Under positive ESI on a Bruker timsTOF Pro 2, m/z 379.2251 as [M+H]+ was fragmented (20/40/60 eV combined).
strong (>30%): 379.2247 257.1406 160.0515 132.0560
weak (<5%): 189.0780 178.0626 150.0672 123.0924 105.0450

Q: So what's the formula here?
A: C21H26N6O
Q: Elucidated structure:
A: CN(Cc1ccccn1)C1CCCN(C(=O)c2ccnc3c2ncn3C)CC1
